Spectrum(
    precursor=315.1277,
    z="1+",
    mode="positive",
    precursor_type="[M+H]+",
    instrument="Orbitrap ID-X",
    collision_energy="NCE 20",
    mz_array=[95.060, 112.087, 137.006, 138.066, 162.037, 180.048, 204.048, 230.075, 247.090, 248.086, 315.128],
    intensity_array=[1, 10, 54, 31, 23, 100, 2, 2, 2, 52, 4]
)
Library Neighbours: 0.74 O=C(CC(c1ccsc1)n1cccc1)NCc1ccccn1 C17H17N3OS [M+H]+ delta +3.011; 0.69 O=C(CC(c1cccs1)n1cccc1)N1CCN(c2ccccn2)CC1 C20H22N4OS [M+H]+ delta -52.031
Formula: C16H18N4OS
Smiles: O=C(CC(c1ccsc1)n1cccc1)NCCn1cccn1
